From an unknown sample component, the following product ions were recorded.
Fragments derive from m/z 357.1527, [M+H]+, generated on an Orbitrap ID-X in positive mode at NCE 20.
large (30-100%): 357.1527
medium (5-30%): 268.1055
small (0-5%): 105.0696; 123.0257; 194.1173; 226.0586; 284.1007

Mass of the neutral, [M+H]+ basis: 357.1527 - 1.0073 = 356.1454 Da
With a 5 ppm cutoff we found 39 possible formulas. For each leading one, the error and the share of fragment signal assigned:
C16H19F3N4O2 -1.6 ppm, 100%
C17H23F2N2O2P -3.1 ppm, 100%
C11H22F2N6O3S +3.4 ppm, 100%
Tie-break: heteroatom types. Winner C16H19F3N4O2 (-1.6 ppm, RDBE 8); runner-up C17H23F2N2O2P needs more element kinds.
Breaking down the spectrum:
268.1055 C13H13F3N3+, loss of C3H7NO2
194.1173 C11H16NO2+, loss of C5H4F3N3
Putative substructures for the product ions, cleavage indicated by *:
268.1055 *CC1(*)CC2CCC(C1)N2c1nccc(C(F)(F)F)n1
194.1173 *C1CCC(*)CC2(C1)CN(C)C(=O)CO2
Spectrum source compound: CN1CC2(CC3CCC(C2)N3c2nccc(C(F)(F)F)n2)OCC1=O, C16H19F3N4O2.
